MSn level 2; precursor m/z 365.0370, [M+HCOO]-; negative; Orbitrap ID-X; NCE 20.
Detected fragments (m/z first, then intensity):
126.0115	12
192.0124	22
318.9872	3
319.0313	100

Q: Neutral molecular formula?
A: C15H13ClN2O2S
Q: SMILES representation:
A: S=C(NCc1ccc2c(c1)OCO2)Nc1ccc(Cl)cc1
Q: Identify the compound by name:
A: 1-(1,3-benzodioxol-5-ylmethyl)-3-(4-chlorophenyl)thiourea
